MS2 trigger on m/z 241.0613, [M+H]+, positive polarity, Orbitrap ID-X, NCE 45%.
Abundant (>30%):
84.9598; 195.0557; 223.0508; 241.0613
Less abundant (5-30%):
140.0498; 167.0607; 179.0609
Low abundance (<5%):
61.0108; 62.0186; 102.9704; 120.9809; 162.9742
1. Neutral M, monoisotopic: 240.0535
2. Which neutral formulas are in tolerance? C13H8N2O3 (+2.2 ppm), C11H10F2N2S (+3.1 ppm), C10H12ClF3O (+4.8 ppm); 10 CHNOPSFCl formulas within 5 ppm
3. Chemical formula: C13H8N2O3
4. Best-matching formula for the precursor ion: C13H9N2O3+
5. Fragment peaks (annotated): 223.0508 C13H7N2O2+, 195.0557 C12H7N2O+, 179.0609 C12H7N2+, 167.0607 C11H7N2+
6. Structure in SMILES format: O=C(O)c1c[nH]c2c(ccc3cccnc32)c1=O
7. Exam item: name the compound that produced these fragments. 1,4-DPCA
